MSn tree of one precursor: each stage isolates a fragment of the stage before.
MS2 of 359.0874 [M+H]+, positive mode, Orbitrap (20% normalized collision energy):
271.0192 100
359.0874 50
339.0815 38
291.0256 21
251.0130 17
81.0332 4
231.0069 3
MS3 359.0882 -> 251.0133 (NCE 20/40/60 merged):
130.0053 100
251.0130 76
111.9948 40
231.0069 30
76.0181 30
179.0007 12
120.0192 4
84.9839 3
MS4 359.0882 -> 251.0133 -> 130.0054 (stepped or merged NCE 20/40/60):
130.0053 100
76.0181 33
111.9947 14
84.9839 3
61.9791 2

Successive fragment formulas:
C15H15ClF3N4O+ -(C5H10F2)-> C10H5ClFN4O+
FORMULA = C15H14ClF3N4O
SMILES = O=C(NC1CCCC1)c1cnn(-c2ncccc2Cl)c1C(F)(F)F
